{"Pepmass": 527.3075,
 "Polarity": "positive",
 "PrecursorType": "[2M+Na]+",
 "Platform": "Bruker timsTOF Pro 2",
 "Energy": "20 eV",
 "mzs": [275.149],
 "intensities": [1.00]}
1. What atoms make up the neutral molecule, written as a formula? C12H20N4O2
2. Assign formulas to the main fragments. 275.149 C12H20N4NaO2+
3. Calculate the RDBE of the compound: 5
